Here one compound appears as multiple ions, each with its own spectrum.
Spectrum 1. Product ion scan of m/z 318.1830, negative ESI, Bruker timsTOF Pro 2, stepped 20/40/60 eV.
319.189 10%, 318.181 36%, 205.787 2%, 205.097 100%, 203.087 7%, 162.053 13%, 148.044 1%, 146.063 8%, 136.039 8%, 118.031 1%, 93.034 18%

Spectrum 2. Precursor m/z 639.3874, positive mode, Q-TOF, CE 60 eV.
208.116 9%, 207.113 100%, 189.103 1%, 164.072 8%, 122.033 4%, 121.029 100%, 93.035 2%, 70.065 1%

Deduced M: 319.1903 from 318.1830 as [M-H]-, 319.1901 from 639.3874 as [2M+H]+.
Formula: C17H25N3O3
Fragments: from the [2M+H]+ precursor, 207.113 C11H15N2O2+; 164.072 C9H10NO2+; 121.029 C7H5O2+
Smiles: CC(C)C(C)NC(=O)N1CCN(C(=O)c2cccc(O)c2)CC1
